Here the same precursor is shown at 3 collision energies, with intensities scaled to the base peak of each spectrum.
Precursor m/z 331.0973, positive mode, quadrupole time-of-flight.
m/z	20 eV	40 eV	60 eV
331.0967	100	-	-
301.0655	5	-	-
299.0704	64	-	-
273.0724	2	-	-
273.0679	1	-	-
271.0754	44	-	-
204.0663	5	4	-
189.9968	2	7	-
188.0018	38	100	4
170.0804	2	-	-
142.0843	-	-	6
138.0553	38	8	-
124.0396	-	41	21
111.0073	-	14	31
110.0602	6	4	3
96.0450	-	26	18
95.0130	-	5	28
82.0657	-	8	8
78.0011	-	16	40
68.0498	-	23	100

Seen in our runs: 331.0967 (C13H19N2O6S+) tops the low-energy scan, 68.0498 (C4H6N+) tops the high-energy scan.
What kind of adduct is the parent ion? [M+H]+
Assigned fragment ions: 299.0704 C12H15N2O5S+; 271.0754 C11H15N2O4S+; 188.0018 C6H6NO4S+; 138.0553 C7H8NO2+; 124.0396 C6H6NO2+; 111.0073 C5H3O3+; 96.0450 C5H6NO+; 95.0130 C5H3O2+
Best-fit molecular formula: C13H18N2O6S
Assigned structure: CNS(=O)(=O)c1ccc(C(=O)N2CC(C)C(C(=O)OC)C2)o1
